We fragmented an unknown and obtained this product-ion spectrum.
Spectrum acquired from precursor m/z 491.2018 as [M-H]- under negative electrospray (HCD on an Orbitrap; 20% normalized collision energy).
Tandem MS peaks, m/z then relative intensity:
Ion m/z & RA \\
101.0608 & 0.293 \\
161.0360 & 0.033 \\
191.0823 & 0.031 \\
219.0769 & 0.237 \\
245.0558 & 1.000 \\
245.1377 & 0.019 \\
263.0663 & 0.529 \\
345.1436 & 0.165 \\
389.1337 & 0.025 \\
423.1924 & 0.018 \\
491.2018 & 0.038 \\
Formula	C24H32N2O9
Class	Benzene and substituted derivatives / Benzoic acids and derivatives
Smiles	CC=C(NC(=O)c1cccc(NC=O)c1O)C(=O)OC(C)C(OC(=O)C(C)CC)C(CC)C(=O)O
